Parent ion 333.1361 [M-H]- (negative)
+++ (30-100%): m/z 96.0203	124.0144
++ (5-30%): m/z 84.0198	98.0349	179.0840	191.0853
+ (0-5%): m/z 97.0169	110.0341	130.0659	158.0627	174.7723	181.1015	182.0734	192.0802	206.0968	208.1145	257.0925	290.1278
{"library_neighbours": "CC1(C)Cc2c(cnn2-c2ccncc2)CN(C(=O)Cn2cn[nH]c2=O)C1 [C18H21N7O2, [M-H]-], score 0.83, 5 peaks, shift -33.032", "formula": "C19H18N4O2", "precursor_ion": "C19H17N4O2-", "fragments": "124.0144 C4H2N3O2-; 98.0349 C3H4N3O-; 96.0203 C3H2N3O-", "rdbe": "13", "smiles": "O=C(Cn1cn[nH]c1=O)N1Cc2ccccc2C(c2ccccc2)C1", "instrument": "Bruker timsTOF Pro 2", "collision_energy": "40 eV", "ccs": "179.9"}
